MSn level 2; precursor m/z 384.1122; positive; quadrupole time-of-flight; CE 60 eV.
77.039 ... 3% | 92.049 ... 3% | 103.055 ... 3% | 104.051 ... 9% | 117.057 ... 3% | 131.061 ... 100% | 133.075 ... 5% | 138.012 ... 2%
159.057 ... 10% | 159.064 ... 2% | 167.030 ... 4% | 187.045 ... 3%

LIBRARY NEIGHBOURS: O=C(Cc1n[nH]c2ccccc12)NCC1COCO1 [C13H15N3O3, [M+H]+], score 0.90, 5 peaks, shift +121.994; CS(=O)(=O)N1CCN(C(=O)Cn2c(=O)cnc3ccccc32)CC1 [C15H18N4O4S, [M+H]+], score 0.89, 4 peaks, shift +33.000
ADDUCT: [M+H]+
NEUTRAL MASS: 383.1037
CANDIDATE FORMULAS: C9H21Cl2F2N7O3 (-0.5 ppm), C16H19FN3O5P (+0.8 ppm), C20H18ClN3O3 (+3.3 ppm); 140 CHNOPSFCl formulas within 10 ppm
FORMULA: C20H18ClN3O3
PRECURSOR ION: C20H19ClN3O3+
DIAGNOSTIC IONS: 77.039 = phenyl
GROUPS: amide, benzene ring, morpholine, aryl chloride
NAME: 1-{2-[(2S)-2-(4-chlorophenyl)morpholin-4-yl]-2-oxoethyl}-1,2-dihydroquinoxalin-2-one
SMILES: N1(C(=O)Cn2c(=O)cnc3ccccc32)CCOC(c2ccc(Cl)cc2)C1
